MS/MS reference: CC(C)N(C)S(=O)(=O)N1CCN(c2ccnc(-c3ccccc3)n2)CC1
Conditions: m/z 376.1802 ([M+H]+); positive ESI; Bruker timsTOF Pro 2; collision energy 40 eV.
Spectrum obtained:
156.0690|20(C10H8N2+) 185.0955|100 198.1035|49(C12H12N3+) 212.1193|37(C13H14N3+) 213.1261|21 239.1297|33(C14H15N4+) 241.1452|32(C14H17N4+) 376.1814|79(C18H26N5O2S+)
CCS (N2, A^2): 191.1
